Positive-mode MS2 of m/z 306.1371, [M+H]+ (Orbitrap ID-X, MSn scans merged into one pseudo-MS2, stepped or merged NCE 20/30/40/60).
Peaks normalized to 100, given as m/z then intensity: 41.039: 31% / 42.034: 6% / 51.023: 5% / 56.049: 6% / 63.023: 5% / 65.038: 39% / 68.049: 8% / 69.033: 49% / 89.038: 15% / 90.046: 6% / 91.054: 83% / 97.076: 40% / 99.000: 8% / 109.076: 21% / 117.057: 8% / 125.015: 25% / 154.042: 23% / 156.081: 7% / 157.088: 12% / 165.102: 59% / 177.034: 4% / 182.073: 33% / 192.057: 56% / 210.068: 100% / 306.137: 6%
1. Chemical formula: C16H20ClN3O
2. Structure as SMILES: c1(C)ccc(Cl)cc1NC(=O)C(C)Cn1nc(C)cc1C
3. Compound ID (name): N-(5-chloro-2-methylphenyl)-3-(3,5-dimethyl-1H-pyrazol-1-yl)-2-methylpropanamide
